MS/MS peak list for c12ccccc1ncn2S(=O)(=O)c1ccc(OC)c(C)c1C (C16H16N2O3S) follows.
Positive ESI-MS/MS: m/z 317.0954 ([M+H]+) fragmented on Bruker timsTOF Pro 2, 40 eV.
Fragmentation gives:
strong (>30%): 105.0704 [C8H9+] 91.0547 [C7H7+]
medium (5-30%): 79.0547 107.0861 [C8H11+] 115.0546 [C9H7+] 151.0760 120.0575 [C8H8O+] 77.0390 [C6H5+]
